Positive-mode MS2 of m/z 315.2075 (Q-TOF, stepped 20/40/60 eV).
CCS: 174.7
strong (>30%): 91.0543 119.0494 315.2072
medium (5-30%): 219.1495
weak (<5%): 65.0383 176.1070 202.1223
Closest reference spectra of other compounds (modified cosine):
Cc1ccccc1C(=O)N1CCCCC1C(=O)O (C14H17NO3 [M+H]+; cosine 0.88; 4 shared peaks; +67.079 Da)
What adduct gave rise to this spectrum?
[M+H]+
MONOISOTOPIC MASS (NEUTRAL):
314.1994
What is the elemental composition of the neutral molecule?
C19H26N2O2
What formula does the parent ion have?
C19H27N2O2+
Can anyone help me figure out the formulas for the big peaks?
219.1495 C13H19N2O+; 176.1070 C11H14NO+; 119.0494 C8H7O+; 91.0543 C7H7+
Give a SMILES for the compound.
Cc1cccc(C(=O)N2CCCN(C(=O)CCC3CC3)CC2)c1
